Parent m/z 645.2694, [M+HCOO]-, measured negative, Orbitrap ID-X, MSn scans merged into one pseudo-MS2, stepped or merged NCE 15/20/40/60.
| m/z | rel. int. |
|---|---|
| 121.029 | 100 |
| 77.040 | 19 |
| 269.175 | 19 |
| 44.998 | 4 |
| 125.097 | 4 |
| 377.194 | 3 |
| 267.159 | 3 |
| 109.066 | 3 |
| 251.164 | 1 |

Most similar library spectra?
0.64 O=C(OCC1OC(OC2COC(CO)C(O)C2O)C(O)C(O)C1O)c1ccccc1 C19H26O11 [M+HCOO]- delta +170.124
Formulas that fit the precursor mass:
C23H44ClF2N8O2PS (+1.6 ppm), C36H40O8 (-1.9 ppm), C22H48ClF2N4O6PS (+3.9 ppm); 284 CHNOPSFCl formulas within 5 ppm
Determine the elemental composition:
C36H40O8
Major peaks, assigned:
121.029 C7H5O2-; 109.066 C7H9O-; 77.040 C6H5-; 44.998 CHO2-
DBE:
17
To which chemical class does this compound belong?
Diterpenoids
Functional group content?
ester; ketone; benzene ring
Which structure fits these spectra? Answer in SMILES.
CC(=O)OC12CC(C)C(OC(=O)c3ccccc3)C1C=C(C)C(OC(=O)c1ccccc1)CC(=O)C(C)(C)C=CC(C)C2=O
